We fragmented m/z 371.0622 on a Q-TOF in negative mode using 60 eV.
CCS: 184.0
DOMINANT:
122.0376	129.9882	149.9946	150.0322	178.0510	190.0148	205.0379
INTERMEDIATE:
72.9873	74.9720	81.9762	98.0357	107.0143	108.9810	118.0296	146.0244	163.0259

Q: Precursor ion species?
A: [M-H]-
Q: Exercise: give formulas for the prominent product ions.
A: 178.0510 C9H8NO3-; 129.9882 C3HFN3S-; 118.0296 C7H4NO-
Q: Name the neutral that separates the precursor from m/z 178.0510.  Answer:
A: C5H5F2N3OS
Q: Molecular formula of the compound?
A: C14H14F2N4O4S
Q: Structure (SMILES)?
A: COc1ccc(C(=O)NCC(=O)Nc2nnc(C(F)F)s2)cc1OC
Q: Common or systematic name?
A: N-[5-(difluoromethyl)-1,3,4-thiadiazol-2-yl]-2-[(3,4-dimethoxyphenyl)formamido]acetamide
